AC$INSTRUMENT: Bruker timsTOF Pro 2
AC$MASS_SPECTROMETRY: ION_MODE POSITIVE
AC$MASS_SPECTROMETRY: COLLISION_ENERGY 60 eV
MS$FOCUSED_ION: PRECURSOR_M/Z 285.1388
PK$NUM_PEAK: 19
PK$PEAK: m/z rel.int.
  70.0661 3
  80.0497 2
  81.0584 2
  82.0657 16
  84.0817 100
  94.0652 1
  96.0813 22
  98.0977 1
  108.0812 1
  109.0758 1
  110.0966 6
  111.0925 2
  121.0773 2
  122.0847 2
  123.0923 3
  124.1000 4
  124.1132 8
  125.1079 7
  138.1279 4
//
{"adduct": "[M+H]+", "neutral_mass": "284.1307", "formula": "C12H20N4O2S", "rdbe": "5", "groups": "tertiary amine, sulfonamide, piperazine, pyrrolidine, imidazole", "smiles": "CCC1CN2CCCC2CN1S(=O)(=O)c1ncc[nH]1"}
